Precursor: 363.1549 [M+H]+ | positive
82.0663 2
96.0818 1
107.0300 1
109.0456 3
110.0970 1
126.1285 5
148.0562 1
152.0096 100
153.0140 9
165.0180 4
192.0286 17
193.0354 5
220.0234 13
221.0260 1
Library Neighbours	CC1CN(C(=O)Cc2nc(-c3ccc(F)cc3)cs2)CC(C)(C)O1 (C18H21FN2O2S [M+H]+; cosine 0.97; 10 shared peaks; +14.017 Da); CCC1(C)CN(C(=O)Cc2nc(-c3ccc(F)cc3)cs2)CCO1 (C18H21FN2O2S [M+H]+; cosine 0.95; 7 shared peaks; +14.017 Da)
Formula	C19H23FN2O2S
Smiles	CC1(C)CN(C(=O)Cc2nc(-c3ccc(F)cc3)cs2)CC(C)(C)O1
Instrument	Bruker timsTOF Pro 2
Collision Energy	60 eV
Ccs	191.4
